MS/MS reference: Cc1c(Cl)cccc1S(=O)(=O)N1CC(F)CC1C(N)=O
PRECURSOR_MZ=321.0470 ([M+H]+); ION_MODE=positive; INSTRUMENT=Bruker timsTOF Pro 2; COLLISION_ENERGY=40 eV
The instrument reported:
125.0156 999 [C7H6Cl+] | 188.9772 79 [C7H6ClO2S+] | 99.0006 29 | 89.0400 20 [C4H6FO+]
Collision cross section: 244.6
